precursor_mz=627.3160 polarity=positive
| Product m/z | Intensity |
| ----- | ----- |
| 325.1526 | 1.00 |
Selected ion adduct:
[2M+Na]+
Monoisotopic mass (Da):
302.1630
Based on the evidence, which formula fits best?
C17H22N2O3
Formula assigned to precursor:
C34H44N4NaO6+
MS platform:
Bruker timsTOF Pro 2
CE:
stepped 20/40/60 eV
Collision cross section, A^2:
243.7
